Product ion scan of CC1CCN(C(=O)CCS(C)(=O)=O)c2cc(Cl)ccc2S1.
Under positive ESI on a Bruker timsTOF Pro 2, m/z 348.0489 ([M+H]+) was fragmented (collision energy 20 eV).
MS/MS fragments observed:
  214.046 <100> <C10H13ClNS+>
  348.051 <82> <C14H19ClNO3S2+>
  135.012 <48> <C4H7O3S+>
  268.057 <23> <C13H15ClNOS+>
  73.029 <8>
  117.002 <6> <C4H5O2S+>
  171.999 <3> <C7H7ClNS+>
